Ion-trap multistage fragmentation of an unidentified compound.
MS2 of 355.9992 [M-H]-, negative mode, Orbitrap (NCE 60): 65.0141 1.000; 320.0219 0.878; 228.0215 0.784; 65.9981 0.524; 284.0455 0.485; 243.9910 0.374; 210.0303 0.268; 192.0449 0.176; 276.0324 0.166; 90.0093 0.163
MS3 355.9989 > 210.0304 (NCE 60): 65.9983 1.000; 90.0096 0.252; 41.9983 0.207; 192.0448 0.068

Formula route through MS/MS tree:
C17H8Cl2N3O2- -(C6H4Cl2)-> C11H4N3O2-
{"formula": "C17H9Cl2N3O2", "smiles": "c1ccc2nc(C(C#N)=C(O)c3ccc(Cl)cc3Cl)[nH]c(=O)c2c1", "name": "Ciliobrevin A"}
